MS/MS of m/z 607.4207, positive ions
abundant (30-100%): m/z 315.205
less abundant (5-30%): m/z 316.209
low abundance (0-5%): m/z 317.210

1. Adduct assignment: [2M+Na]+
2. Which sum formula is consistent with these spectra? C17H28N2O2
3. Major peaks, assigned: 315.205 C17H28N2NaO2+
4. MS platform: Bruker timsTOF Pro 2
5. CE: 60 eV
6. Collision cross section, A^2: 250.7
